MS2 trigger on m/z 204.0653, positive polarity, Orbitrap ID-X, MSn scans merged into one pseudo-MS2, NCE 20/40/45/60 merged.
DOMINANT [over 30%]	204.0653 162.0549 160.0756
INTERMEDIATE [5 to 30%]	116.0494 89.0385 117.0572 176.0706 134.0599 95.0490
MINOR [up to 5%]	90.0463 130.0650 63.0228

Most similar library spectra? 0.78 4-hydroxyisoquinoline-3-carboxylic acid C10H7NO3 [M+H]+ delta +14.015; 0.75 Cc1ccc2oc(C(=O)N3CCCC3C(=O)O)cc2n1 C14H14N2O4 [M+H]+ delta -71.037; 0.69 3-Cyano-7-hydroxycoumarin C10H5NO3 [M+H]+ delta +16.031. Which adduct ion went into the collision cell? [M+H]+. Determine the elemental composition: C11H9NO3. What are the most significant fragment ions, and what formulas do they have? 176.0706 C10H10NO2+; 162.0549 C9H8NO2+; 160.0756 C10H10NO+; 130.0650 C9H8N+; 117.0572 C8H7N+; 116.0494 C8H6N+. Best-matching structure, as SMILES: Cn1c(C(=O)O)cc(=O)c2ccccc21. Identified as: 1-Methyl-4-oxo-1,4-dihydroquinoline-2-carboxylic acid.
